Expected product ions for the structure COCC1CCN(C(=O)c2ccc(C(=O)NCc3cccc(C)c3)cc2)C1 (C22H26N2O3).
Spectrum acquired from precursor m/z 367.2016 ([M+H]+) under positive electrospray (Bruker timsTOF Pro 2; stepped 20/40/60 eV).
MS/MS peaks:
77.0387 9 C6H5+
103.0182 5 C7H3O+
104.0258 6 C7H4O+
105.0337 33 C7H5O+
105.0701 11 C8H9+
118.0658 5 C8H8N+
154.0783 3
165.0707 4
166.0771 4
179.0861 9
180.0833 6 C13H10N+
181.0902 14 C13H11N+
196.1126 13 C14H14N+
224.1075 6 C15H14NO+
252.1025 100 C16H14NO2+
367.2021 70 C22H27N2O3+
